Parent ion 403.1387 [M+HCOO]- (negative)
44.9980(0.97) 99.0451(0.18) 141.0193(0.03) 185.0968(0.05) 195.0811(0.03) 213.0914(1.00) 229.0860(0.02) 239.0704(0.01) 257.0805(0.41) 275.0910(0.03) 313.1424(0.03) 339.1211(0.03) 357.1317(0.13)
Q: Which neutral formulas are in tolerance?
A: C15H22F4O5 (+0.4 ppm), C20H22O6 (-3.2 ppm), C18H21F3O4 (+3.6 ppm), C24H22OS (+3.8 ppm); 41 CHNOPSFCl formulas within 5 ppm
Q: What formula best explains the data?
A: C20H22O6
Q: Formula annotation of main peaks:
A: 257.0805 C15H13O4-; 213.0914 C14H13O2-; 44.9980 CHO2-
Q: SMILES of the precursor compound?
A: C=C1C(=O)OC2C3C(C)=CC(=O)C3=C(C)C(OC(=O)C(C)=CC)C(O)C12
Q: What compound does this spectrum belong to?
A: Deoxypumilin
Q: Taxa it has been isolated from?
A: Blainvillea acmella
Q: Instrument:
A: Orbitrap ID-X
Q: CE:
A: NCE 15
